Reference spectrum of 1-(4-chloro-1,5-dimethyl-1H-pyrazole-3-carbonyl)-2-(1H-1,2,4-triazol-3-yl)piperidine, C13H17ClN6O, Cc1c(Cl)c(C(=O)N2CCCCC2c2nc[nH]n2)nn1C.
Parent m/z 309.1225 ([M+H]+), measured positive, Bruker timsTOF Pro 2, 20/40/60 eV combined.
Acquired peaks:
84.0815:5
87.9955:3
136.0874:7
157.0168:100
240.0904:6
309.1234:29
Ion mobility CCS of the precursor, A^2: 169.5
